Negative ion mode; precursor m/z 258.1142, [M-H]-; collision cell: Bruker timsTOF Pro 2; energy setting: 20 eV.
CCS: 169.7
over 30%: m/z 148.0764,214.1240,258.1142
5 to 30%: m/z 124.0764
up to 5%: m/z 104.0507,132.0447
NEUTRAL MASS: 259.1208
FORMULA: C15H17NO3
SMILES: O=C(CC1C=CCC1)NCc1cccc(C(=O)O)c1
